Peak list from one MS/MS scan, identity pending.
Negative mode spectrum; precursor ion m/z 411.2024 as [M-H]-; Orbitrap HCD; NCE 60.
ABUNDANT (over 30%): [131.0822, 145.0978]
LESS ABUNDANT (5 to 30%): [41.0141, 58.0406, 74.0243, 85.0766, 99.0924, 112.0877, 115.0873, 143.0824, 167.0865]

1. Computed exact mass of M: 412.2111
2. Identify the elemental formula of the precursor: C22H27N4O4-
3. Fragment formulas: 167.0865 C13H11-, 145.0978 C6H13N2O2-, 115.0873 C5H11N2O-, 112.0877 C5H10N3-, 85.0766 C4H9N2-, 74.0243 C2H4NO2-, 58.0406 CH4N3-, 41.0141 CHN2-
4. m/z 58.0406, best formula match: CH4N3-
5. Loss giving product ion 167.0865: C9H16N4O4
6. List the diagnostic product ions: 74.0243 = glycinate
7. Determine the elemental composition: C22H28N4O4
8. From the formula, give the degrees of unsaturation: 11
9. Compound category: Diphenylmethanes
10. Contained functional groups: carboxylic acid; amide; guanidine; benzene ring
11. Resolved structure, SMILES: NC(N)=NCCCC(NC(=O)COCC(c1ccccc1)c1ccccc1)C(=O)O
